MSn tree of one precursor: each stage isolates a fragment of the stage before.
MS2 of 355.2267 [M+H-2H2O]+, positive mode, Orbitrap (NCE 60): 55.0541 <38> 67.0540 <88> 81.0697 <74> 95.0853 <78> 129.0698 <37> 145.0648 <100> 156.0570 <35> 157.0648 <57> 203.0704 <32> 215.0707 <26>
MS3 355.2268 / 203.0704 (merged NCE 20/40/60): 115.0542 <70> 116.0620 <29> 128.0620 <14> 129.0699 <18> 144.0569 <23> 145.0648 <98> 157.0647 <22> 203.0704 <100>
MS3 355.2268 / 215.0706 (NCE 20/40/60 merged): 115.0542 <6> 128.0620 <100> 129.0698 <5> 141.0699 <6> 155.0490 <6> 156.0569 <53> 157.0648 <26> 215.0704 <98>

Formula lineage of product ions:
C23H31O3+, minus C11H20 gives C12H11O3+
C23H31O3+, minus C10H20 gives C13H11O3+
Based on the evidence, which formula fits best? C23H34O5
Chemical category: Benzenoids > Benzene and substituted derivatives > Phenoxyacetic acid derivatives
Report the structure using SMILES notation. C1(CCC(O)CCCCC)C(O)CC2Cc3c(cccc3OCC(=O)O)CC21
Identified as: Treprostinil
